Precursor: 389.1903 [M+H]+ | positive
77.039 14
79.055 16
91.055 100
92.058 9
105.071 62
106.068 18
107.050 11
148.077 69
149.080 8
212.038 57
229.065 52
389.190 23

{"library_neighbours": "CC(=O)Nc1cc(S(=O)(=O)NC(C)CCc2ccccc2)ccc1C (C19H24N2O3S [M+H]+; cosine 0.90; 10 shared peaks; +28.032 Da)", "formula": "C21H28N2O3S", "diagnostic_ions": "91.055 = benzyl/tropylium, 77.039 = phenyl", "smiles": "c1cc(S(=O)(=O)NCC(Cc2ccccc2)C(C)C)cc(NC(C)=O)c1C", "instrument": "Bruker timsTOF Pro 2", "collision_energy": "stepped 20/40/60 eV", "ccs": "188.2"}
